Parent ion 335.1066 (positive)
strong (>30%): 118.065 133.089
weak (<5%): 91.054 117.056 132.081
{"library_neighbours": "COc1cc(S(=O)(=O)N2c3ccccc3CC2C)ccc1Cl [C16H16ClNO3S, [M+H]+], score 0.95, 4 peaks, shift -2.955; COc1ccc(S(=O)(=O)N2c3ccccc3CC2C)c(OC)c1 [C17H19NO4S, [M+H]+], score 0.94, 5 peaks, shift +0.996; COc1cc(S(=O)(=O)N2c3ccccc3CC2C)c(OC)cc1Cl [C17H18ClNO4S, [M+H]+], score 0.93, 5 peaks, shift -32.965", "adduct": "[M+H]+", "neutral_mass": "334.0987", "formula": "C16H18N2O4S", "diagnostic_ions": "91.054 = benzyl/tropylium", "smiles": "c1cccc2c1N(S(=O)(=O)c1cc(C(=O)OC)n(C)c1)C(C)C2", "instrument": "Bruker timsTOF Pro 2", "collision_energy": "40 eV", "ccs": "170.8"}
